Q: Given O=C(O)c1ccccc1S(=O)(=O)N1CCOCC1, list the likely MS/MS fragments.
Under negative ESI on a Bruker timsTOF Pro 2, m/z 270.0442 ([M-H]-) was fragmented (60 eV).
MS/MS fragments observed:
# DOMINANT (above 30% of base peak)
93.0357
# INTERMEDIATE (5-30%)
63.9648; 141.0027
# MINOR (below 5%)
141.0062
Ion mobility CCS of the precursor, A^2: 152.7
